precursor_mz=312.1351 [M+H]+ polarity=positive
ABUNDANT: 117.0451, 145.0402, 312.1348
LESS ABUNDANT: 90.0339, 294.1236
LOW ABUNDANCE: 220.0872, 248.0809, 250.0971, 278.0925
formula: C17H17N3O3
smiles: COc1cc(C)c(NC(=O)c2cn3ccccc3n2)cc1OC
name: N-(4,5-dimethoxy-2-methylphenyl)imidazo[1,2-a]pyridine-2-carboxamide
instrument: Bruker timsTOF Pro 2
collision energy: stepped 20/40/60 eV
ccs: 173.8
